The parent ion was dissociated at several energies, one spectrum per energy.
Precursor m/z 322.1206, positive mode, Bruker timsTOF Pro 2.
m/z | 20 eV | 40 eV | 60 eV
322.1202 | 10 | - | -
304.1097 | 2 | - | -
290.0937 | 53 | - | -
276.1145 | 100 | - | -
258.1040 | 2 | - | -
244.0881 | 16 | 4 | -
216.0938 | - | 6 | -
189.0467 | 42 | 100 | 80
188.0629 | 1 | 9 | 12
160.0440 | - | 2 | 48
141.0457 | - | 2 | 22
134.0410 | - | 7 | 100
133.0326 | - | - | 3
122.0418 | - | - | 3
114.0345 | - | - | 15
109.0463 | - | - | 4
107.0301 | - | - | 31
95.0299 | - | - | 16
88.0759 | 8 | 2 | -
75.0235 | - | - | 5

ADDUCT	[M+H]+
FRAGMENTS	290.0937 C14H13FN3O3+, 276.1145 C14H15FN3O2+, 244.0881 C13H11FN3O+, 189.0467 C10H6FN2O+, 188.0629 C10H7FN3+, 160.0440 C9H5FN2+, 95.0299 C6H4F+
FORMULA	C15H16FN3O4
SMILES	COCC(C)(NC(=O)c1ccn(-c2cccc(F)c2)n1)C(=O)O
